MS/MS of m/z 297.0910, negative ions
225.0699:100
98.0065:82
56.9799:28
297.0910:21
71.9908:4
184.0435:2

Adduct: [M-H]-
Candidate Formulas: C8H19ClN6O2S (+1.4 ppm), C13H18N2O4S (-1.5 ppm), C10H16F2N2O6 (+2.1 ppm), C13H16ClFN4O (-4.7 ppm); 21 CHNOPSFCl formulas within 5 ppm
Formula: C13H18N2O4S
Fragments: 225.0699 C10H13N2O2S-, 98.0065 C4H4NS-
Groups: carboxylic acid, amide
Smiles: O=C(c1csnc1C)N(CCC(=O)O)CC1CCCO1
Instrument: Orbitrap ID-X
Collision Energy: stepped or merged NCE 20/30/60
